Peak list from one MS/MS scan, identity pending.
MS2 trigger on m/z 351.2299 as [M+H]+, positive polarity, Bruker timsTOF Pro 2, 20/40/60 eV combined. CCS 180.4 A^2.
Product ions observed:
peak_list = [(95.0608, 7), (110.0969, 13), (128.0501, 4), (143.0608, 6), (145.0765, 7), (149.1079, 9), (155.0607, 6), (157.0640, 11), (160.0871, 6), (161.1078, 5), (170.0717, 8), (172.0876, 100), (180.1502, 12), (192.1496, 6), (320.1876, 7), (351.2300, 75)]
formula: C20H26N6
smiles: Cc1cccc2ncnc(NCC3CCCN(C)C3c3ccnn3C)c12
name: 5-methyl-N-{[(2R,3S)-1-methyl-2-(1-methyl-1H-pyrazol-5-yl)piperidin-3-yl]methyl}quinazolin-4-amine
